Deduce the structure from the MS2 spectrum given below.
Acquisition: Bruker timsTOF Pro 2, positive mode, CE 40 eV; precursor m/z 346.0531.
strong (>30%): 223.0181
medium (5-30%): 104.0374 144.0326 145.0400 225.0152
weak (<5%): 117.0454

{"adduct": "[M+H]+", "formula": "C12H15N3O5S2", "smiles": "CS(=O)(=O)CCNC(=O)c1nc(S(C)(=O)=O)n2ccccc12"}
